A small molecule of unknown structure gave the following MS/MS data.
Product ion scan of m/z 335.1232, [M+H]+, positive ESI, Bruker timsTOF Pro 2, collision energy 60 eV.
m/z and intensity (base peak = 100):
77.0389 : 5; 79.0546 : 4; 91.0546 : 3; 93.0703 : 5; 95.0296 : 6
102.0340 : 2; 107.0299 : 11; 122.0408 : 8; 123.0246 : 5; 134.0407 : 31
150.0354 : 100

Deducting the [M+H]+ adduct from the precursor gives 335.1232 - 1.0073 = 334.1159 Da.
formula_candidates=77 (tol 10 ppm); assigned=C17H19FN2O2S; error=+2.4 ppm; rdbe=9
Interpretation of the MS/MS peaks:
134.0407 C8H5FN+, loss of C9H15NO2S
93.0703 C7H9+, loss of C10H11FN2O2S
91.0546 C7H7+, loss of C10H13FN2O2S
79.0546 C6H7+, loss of C11H13FN2O2S
77.0389 C6H5+, loss of C11H15FN2O2S; phenyl
Correct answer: O=S(=O)(c1c[nH]c2cccc(F)c12)N1CC2(CCC2)C1C1CC1 with formula C17H19FN2O2S
